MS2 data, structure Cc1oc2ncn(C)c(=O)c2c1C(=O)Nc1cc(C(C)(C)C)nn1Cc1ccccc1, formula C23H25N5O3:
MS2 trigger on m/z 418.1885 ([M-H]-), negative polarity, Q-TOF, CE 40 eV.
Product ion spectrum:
79.019:21 119.062:13 122.024:5 163.051:42 233.095:3 243.099:6 275.094:2 290.164:3 334.155:10 376.155:100
CCS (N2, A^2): 210.5
